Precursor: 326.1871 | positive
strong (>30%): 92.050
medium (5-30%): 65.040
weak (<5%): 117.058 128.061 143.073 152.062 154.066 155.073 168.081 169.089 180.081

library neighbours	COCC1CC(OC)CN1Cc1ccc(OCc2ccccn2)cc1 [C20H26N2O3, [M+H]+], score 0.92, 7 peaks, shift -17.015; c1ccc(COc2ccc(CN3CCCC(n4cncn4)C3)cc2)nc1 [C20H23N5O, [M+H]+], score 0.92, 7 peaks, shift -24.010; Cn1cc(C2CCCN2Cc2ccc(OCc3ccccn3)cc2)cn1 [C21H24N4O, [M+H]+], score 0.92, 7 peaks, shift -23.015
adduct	[M+H]+
neutral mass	325.1790
formula	C19H23N3O2
fragments	92.050 C6H6N+, 65.040 C5H5+
groups	lactam, secondary amine, benzene ring, pyridine
smiles	c1(CNC2CCCCNC2=O)ccc(OCc2ccncc2)cc1
instrument	Bruker timsTOF Pro 2
collision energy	60 eV
ccs	179.6
